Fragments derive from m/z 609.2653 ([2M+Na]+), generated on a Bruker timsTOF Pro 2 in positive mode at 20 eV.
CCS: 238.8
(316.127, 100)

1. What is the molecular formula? C14H19N3O4
2. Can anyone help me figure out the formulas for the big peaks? 316.127 C14H19N3NaO4+
